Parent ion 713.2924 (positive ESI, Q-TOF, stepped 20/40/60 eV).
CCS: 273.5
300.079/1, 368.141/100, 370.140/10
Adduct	[2M+Na]+
Formula	C18H23N3O2S
Rdbe	9
